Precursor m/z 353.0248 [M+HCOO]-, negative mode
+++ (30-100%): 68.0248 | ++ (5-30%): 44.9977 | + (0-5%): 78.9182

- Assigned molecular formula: C12H13BrN4O
- What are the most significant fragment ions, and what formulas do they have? 78.9182 Br-, 68.0248 C2H2N3-
- Which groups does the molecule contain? amide, benzene ring, aryl bromide
- Suggested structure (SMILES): CC(CNC(=O)c1cccc(Br)c1)n1cncn1
- Give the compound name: 3-Bromo-N-(2-[1,2,4]triazol-1-yl-propyl)-benzamide
- MS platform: Orbitrap ID-X
- Energy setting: NCE 60%
